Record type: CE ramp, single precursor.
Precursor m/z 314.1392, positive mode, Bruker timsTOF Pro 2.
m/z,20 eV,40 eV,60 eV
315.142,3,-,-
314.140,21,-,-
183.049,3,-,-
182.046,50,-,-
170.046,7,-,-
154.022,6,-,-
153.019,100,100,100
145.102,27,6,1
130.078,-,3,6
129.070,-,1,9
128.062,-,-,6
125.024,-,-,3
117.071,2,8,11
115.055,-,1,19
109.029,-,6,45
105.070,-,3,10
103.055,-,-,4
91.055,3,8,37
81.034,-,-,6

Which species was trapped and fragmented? [M+H]+. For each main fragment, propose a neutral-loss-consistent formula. 182.046 C8H8NO4+, 153.019 C7H5O4+, 145.102 C11H13+, 117.071 C9H9+, 115.055 C9H7+, 109.029 C6H5O2+, 91.055 C7H7+. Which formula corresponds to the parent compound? C18H19NO4. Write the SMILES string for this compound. Cc1cc(C(=O)O)oc1C(=O)NCC(c1ccccc1)C1CC1. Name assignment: 5-[(2-cyclopropyl-2-phenylethyl)carbamoyl]-4-methylfuran-2-carboxylic acid.
